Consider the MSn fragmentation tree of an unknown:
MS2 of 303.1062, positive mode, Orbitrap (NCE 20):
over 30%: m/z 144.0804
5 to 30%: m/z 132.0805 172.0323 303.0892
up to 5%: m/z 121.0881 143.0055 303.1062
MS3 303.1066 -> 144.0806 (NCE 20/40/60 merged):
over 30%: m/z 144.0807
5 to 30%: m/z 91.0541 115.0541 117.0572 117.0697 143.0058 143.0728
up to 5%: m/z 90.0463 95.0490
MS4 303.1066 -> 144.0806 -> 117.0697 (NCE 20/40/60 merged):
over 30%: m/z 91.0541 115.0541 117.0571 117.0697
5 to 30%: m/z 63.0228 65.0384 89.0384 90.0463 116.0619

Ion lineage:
C17H17ClFN2+ -(C7H7ClFN)-> C10H10N+ -(CHN)-> C9H9+
Adduct:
[M+H]+
Formula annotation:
C17H16ClFN2
Resolved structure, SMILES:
Fc1cccc(Cl)c1CNCCc1c[nH]c2ccccc12
Title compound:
N-(2-chloro-6-fluorobenzyl)-2-(1H-indol-3-yl)ethanamine
